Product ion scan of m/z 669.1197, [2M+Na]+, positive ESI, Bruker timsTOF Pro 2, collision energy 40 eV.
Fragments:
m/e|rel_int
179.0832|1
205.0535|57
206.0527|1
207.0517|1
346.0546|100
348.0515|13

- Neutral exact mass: 323.0650
- Elemental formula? C15H17NO3S2
- Substructures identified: amide; phenol; benzene ring; thiophene
- Assigned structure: CCc1ccc(CNC(=O)CS(=O)c2ccc(O)cc2)s1
